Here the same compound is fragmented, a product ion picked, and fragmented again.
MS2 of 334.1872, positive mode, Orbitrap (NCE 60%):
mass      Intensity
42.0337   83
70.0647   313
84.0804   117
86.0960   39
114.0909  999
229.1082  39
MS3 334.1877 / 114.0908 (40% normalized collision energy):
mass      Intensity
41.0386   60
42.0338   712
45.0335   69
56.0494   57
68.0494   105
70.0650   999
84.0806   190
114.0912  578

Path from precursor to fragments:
C16H24N5O3+, minus C10H12N4O2 gives C6H12NO+
Selected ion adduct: [M+H]+
Molecular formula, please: C16H23N5O3
Suggested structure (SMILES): Cc1cnc2c(c1NCCN1CCOCC1)c(=O)n(C)c(=O)n2C
